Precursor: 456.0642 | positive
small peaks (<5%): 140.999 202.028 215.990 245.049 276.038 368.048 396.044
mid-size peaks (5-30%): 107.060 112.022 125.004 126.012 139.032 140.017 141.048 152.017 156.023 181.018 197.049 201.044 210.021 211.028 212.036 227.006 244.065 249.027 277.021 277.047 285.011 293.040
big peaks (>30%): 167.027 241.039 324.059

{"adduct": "[M+H]+", "neutral_mass": "455.0569", "candidate_formulas": "C16H17N5O7S2 (0.0 ppm), C12H21F3N3O6PS2 (+1.7 ppm), C12H17ClF3N3O10 (+3.2 ppm), C14H19F5NO6PS (-4.8 ppm); 174 CHNOPSFCl formulas within 5 ppm", "formula": "C16H17N5O7S2", "np_class": "Amino acids and Peptides > β-lactams > Cephalosporins", "name": "cefotaxime", "smiles": "O=C1C(NC(=O)C(=NOC)c2csc(N)n2)C2SCC(COC(C)=O)=C(C(=O)O)N12", "instrument": "Orbitrap ID-X", "collision_energy": "20% (normalized)"}
